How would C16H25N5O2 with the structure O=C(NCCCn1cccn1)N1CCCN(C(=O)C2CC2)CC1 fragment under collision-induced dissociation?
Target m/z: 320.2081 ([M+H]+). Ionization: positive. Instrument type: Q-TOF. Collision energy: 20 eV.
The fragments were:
mz_array = [101.1082,109.0767,126.0923,152.0827,169.1345,252.1705,320.2086]
intensity_array = [2,2,3,42,100,6,26]
label = ["C5H13N2+","C6H9N2+","C7H12NO+","C7H10N3O+","C9H17N2O+","C13H22N3O2+","C16H26N5O2+"]
